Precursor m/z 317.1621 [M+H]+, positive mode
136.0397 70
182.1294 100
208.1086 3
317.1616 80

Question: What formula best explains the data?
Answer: C16H20N4O3
Question: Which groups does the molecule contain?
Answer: amide; pyridine; piperidine
Question: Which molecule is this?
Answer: 3-[3-(5-ethyl-1,2,4-oxadiazol-3-yl)piperidine-1-carbonyl]-6-methyl-1,2-dihydropyridin-2-one
Question: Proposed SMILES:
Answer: C1C(c2noc(CC)n2)CCCN1C(=O)c1ccc(C)[nH]c1=O
Question: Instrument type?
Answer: Bruker timsTOF Pro 2
Question: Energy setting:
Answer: 20 eV
